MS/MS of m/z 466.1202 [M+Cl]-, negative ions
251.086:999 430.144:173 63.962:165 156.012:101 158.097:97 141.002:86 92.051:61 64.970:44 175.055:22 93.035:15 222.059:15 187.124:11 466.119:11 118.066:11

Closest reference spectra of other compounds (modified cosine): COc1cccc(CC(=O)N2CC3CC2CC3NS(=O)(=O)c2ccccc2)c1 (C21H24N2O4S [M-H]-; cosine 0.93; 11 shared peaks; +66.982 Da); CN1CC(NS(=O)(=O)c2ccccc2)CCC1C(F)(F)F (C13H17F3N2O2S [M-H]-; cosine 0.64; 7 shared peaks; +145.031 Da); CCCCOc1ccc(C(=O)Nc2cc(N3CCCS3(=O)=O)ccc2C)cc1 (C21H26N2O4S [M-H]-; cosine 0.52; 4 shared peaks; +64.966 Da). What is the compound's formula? C21H25N3O5S. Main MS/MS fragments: 430.144 C21H24N3O5S-, 251.086 C12H15N2O2S-, 63.962 O2S-. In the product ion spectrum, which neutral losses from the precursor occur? ClH (hydrogen chloride) to 430.144. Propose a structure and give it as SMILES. c1(OC)cc(NC(=O)N2CC3CC2CC3NS(=O)(=O)c2ccccc2)cc(OC)c1. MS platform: Orbitrap ID-X, MSn scans merged into one pseudo-MS2. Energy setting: stepped or merged NCE 15/20/40/60.
